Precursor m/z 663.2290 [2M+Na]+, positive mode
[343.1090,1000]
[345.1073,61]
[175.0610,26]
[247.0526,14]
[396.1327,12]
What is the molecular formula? C16H20N2O3S. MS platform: Bruker timsTOF Pro 2. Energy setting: 20/40/60 eV combined. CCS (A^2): 250.8.
